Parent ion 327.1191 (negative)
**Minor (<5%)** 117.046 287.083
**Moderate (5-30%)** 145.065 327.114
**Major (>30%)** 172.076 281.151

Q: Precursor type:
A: [M-H]-
Q: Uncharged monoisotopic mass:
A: 328.1259
Q: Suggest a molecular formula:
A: C13H15F3N6O
Q: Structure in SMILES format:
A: Cc1nn(CC(F)(F)F)cc1C(=O)Nc1nnc(C)n1C1CC1
Q: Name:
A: N-(4-cyclopropyl-5-methyl-4H-1,2,4-triazol-3-yl)-3-methyl-1-(2,2,2-trifluoroethyl)-1H-pyrazole-4-carboxamide
Q: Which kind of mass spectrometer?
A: Bruker timsTOF Pro 2
Q: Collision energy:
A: 20/40/60 eV combined
Q: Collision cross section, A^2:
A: 196.6
